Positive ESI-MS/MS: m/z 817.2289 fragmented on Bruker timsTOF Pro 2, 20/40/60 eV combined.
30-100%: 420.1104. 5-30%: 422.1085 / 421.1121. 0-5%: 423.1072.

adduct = [2M+Na]+
formula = C21H20ClN3O3
precursor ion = C42H40Cl2N6NaO6+
